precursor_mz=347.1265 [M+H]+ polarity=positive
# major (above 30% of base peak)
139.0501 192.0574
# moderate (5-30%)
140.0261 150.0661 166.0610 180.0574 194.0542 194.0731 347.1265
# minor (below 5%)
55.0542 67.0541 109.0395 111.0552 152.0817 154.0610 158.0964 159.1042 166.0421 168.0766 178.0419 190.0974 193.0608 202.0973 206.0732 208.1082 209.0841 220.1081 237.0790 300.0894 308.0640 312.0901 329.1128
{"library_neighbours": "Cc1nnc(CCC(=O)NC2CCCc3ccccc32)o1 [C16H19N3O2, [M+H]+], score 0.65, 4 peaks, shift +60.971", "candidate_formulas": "C16H27O2PS2 (+0.6 ppm), C17H19ClN4O2 (-1.2 ppm), C10H15F5N6O2 (+4.5 ppm), C14H20ClFN4O3 (-4.5 ppm); 43 CHNOPSFCl formulas within 5 ppm", "formula": "C17H19ClN4O2", "fragments": "194.0731 C11H13ClN+; 192.0574 C11H11ClN+; 139.0501 C6H7N2O2+", "rdbe": "10", "groups": "amide; methoxy; aniline nitrogen; benzene ring; pyrrolidine; pyrimidine; aryl chloride", "smiles": "N(CC1CCN(c2ccc(Cl)cc2)C1)C(=O)c1ccnc(OC)n1", "instrument": "Orbitrap ID-X", "collision_energy": "NCE 30%"}
